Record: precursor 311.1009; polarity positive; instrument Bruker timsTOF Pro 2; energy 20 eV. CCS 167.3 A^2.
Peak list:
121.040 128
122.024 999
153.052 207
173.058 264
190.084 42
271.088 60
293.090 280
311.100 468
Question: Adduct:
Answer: [M+H]+
Question: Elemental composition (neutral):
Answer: C15H13F3N2O2
Question: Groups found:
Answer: amide; phenol; benzene ring; pyridine; trifluoromethyl
Question: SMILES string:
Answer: O=C(NCCc1ccc(C(F)(F)F)cc1)c1cccnc1O
